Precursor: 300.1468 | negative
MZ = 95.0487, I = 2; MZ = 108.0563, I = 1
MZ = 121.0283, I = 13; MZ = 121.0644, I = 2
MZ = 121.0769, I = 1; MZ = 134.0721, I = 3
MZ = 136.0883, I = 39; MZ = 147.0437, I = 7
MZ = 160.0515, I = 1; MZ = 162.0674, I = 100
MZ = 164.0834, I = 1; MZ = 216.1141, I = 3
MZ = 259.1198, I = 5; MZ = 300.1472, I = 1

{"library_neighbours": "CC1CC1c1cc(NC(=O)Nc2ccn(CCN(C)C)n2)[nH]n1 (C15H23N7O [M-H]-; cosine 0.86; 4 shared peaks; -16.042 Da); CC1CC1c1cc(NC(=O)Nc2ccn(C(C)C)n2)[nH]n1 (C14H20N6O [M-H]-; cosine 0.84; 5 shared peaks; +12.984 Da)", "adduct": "[M-H]-", "neutral_mass": "301.1539", "candidate_formulas": "C15H19N5O2 (+0.7 ppm), C11H24FNO7 (+1.3 ppm), C8H24FN7S2 (+7.3 ppm), C7H24ClN9S (-7.7 ppm); 23 CHNOPSFCl formulas within 10 ppm", "formula": "C15H19N5O2", "fragments": "259.1198 C13H15N4O2-; 162.0674 C8H8N3O-; 136.0883 C7H10N3-", "groups": "urea; pyrazole", "smiles": "Cc1noc(C2CC2)c1NC(=O)Nc1cc(C2CC2C)n[nH]1", "name": "1-(5-cyclopropyl-3-methyl-1,2-oxazol-4-yl)-3-[3-(2-methylcyclopropyl)-1H-pyrazol-5-yl]urea", "instrument": "Bruker timsTOF Pro 2", "collision_energy": "20/40/60 eV combined", "ccs": "180.1"}
